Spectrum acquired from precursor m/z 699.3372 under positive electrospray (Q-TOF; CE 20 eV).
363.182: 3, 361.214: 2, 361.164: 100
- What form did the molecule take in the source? [2M+Na]+
- What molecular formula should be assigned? C19H22N4O2
- Major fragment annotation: 361.164 C19H22N4NaO2+
